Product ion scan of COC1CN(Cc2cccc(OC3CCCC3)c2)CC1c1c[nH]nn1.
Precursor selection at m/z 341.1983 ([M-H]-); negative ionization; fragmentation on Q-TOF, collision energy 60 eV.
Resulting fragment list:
tall (over 30%):
104.038 [C6H4N2-]; 106.042 [C5H4N3-]; 107.049 [C7H7O-]; 108.057 [C5H6N3-]; 118.030 [C7H4NO-]; 133.052 [C6H5N4-]; 135.068 [C6H7N4-]
medium (5 to 30%):
94.040 [C4H4N3-]; 109.029; 120.043 [C7H6NO-]; 132.044 [C8H6NO-]; 134.060 [C8H8NO-]; 144.046 [C9H6NO-]; 165.078 [C7H9N4O-]; 167.091
short (up to 5%):
108.022 [C4H2N3O-]; 148.078 [C9H10NO-]; 241.102
CCS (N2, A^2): 184.5
